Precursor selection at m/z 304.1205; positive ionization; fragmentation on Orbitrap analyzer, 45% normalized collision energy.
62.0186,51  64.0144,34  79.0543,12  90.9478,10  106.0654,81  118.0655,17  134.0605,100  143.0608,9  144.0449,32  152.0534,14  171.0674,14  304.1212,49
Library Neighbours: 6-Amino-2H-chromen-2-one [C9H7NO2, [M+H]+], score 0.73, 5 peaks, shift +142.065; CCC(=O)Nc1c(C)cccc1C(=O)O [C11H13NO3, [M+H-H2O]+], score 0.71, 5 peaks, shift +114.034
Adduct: [M+H]+
Candidate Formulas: C15H18N3O2P (-1.5 ppm), C16H18ClN3O (-2.0 ppm), C13H21NO5S (-2.7 ppm), C9H15ClFN9 (+3.1 ppm), C17H13N5O (+4.0 ppm); 16 CHNOPSFCl formulas within 5 ppm
Formula: C17H13N5O
Fragments: 144.0449 C9H6NO+, 143.0608 C9H7N2+, 79.0543 C6H7+
Smiles: c1(-n2cncn2)ccc(Oc2ncnc3ccc(C)cc23)cc1
